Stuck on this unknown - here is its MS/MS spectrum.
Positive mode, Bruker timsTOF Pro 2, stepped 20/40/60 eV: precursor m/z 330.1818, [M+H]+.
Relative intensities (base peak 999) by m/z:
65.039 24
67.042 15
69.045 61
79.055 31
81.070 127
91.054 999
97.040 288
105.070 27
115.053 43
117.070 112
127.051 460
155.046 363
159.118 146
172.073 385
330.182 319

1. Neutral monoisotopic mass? 329.1739
2. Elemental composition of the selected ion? C18H24N3O3+
3. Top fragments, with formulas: 172.073 C6H10N3O3+, 159.118 C12H15+, 155.046 C6H7N2O3+, 127.051 C5H7N2O2+, 117.070 C9H9+, 97.040 C4H5N2O+, 91.054 C7H7+, 81.070 C6H9+
4. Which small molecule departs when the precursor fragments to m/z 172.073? C12H14
5. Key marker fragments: 91.054 = benzyl/tropylium
6. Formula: C18H23N3O3
7. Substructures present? amide, benzene ring
8. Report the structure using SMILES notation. Cc1noc(COCC(=O)NC2CCC(c3ccccc3)CC2)n1
